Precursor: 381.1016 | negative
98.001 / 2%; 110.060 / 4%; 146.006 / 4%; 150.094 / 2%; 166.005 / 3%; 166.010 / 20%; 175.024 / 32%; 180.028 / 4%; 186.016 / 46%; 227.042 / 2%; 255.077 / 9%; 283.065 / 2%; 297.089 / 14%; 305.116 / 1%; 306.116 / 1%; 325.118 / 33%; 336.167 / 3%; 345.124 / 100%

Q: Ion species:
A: [M+Cl]-
Q: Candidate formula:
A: C16H18F4N2O2
Q: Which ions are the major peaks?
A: 345.124 C16H17F4N2O2-, 325.118 C16H16F3N2O2-, 166.010 C8H2F2NO-, 110.060 C6H8NO-
Q: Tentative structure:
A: CC(C)C(=O)N1CCCC1C(=O)Nc1cc(C(F)(F)F)ccc1F
Q: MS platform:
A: Bruker timsTOF Pro 2
Q: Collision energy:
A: 20/40/60 eV combined
Q: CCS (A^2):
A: 185.0
